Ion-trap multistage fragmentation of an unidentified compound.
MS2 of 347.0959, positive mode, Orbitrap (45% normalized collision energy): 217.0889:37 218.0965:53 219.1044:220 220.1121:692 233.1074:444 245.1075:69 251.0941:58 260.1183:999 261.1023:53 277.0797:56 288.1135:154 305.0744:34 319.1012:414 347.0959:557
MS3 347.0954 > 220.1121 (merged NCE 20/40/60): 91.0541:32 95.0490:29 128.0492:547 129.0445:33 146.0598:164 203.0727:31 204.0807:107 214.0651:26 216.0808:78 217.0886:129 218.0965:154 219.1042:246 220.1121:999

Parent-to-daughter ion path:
C19H15N4OS+ -(C3HN3OS)-> C16H14N+
ADDUCT	[M+H]+
FORMULA	C19H14N4OS
SMILES	Cc1ccccc1-c1cc(C(=O)Nc2nncs2)c2ccccc2n1
